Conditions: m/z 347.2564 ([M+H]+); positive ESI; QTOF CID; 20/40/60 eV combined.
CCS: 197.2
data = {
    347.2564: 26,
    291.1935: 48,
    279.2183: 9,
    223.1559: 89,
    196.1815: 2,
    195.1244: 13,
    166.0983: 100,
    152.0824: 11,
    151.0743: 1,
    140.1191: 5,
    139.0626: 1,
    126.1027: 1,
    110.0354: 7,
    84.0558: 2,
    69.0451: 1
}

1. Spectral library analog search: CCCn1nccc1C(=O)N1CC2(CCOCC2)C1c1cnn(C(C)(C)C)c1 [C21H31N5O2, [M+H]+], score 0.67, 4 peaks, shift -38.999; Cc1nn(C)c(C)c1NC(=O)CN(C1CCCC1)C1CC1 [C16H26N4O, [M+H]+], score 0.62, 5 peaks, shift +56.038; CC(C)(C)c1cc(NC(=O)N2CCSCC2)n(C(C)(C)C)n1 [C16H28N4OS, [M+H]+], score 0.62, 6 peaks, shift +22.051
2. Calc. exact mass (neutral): 346.2481
3. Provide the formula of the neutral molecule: C18H30N6O
4. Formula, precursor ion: C18H31N6O+
5. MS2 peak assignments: 291.1935 C14H23N6O+, 279.2183 C15H27N4O+, 223.1559 C11H19N4O+, 195.1244 C9H15N4O+, 166.0983 C8H12N3O+, 152.0824 C7H10N3O+, 140.1191 C7H14N3+
6. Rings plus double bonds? 7
7. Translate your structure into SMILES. CC(C)(C)c1cc(NC(=O)NCCCn2ccnc2)n(C(C)(C)C)n1
